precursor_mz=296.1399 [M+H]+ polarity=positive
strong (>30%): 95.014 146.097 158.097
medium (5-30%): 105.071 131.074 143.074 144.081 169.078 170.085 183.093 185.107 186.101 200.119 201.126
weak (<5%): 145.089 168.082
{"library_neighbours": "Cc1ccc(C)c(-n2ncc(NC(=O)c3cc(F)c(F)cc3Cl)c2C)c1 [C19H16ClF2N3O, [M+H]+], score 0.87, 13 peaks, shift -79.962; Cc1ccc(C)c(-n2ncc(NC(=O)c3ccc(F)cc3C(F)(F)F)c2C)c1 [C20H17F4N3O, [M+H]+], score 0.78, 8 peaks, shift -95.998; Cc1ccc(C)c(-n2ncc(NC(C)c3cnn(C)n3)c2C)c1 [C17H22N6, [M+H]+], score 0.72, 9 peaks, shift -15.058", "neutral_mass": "295.1321", "candidate_formulas": "C10H17N9S (-0.5 ppm), C17H17N3O2 (+1.9 ppm), C12H18ClN7 (+4.8 ppm); 23 CHNOPSFCl formulas within 10 ppm", "formula": "C17H17N3O2", "fragments": "200.119 C12H14N3+; 185.107 C12H13N2+; 183.093 C12H11N2+; 170.085 C11H10N2+; 169.078 C11H9N2+; 168.082 C12H10N+; 105.071 C8H9+; 95.014 C5H3O2+", "rdbe": "11", "smiles": "Cc1ccc(C)c(-n2ncc(NC(=O)c3ccco3)c2C)c1", "name": "N-[1-(2,5-dimethylphenyl)-5-methyl-1H-pyrazol-4-yl]furan-2-carboxamide", "instrument": "Bruker timsTOF Pro 2", "collision_energy": "40 eV", "ccs": "173.8"}
